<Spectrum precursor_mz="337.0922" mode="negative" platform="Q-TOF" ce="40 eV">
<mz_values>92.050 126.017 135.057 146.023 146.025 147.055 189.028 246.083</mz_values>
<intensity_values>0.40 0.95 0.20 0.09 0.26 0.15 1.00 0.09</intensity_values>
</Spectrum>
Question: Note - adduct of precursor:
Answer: [M-H]-
Question: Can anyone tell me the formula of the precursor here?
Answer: C15H12F3N4O2-
Question: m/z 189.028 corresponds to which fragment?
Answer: C7H4F3N2O-
Question: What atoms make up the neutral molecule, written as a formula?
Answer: C15H13F3N4O2
Question: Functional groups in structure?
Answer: amide; urea; benzene ring; pyridine; trifluoromethyl
Question: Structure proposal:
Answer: NC(=O)Nc1ccc(CNC(=O)c2ccc(C(F)(F)F)cn2)cc1
